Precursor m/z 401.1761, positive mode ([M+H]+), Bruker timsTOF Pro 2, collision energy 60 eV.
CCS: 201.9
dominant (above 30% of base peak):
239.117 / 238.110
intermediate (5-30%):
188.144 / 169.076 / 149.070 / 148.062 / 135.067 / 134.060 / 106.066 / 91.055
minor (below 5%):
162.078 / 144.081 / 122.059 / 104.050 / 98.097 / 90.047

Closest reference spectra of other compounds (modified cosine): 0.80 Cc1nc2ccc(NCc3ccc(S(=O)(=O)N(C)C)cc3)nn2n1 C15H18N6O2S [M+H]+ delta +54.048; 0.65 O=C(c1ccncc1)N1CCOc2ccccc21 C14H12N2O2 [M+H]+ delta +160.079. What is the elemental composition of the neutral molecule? C19H24N6O2S. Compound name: 3-methyl-N-({4-[(3-methylpiperidin-1-yl)sulfonyl]phenyl}methyl)-[1,2,4]triazolo[4,3-b]pyridazin-6-amine. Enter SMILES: Cc1nnc2ccc(NCc3ccc(S(=O)(=O)N4CCCC(C)C4)cc3)nn12.
